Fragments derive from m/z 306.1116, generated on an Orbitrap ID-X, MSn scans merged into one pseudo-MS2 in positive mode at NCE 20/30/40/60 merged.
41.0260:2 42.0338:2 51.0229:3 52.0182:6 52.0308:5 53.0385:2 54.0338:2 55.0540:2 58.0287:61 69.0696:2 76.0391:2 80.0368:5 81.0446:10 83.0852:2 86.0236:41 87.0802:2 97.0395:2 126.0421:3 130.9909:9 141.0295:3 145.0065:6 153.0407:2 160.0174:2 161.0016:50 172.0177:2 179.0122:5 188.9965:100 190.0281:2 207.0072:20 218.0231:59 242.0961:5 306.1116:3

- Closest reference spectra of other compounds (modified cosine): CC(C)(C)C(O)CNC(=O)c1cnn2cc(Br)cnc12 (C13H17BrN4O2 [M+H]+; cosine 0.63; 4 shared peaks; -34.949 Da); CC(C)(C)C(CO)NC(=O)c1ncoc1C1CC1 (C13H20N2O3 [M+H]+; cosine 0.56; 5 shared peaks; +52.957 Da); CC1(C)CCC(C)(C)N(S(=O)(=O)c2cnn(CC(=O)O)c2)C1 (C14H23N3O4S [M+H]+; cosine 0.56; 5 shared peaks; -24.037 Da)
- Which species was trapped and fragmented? [M+H]+
- Which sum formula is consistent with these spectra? C11H19N3O5S
- Structural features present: carboxylic acid, alcohol, sulfonamide, pyrazole
- Compound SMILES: CC(C)C(C)(O)CNS(=O)(=O)c1cnn(CC(=O)O)c1
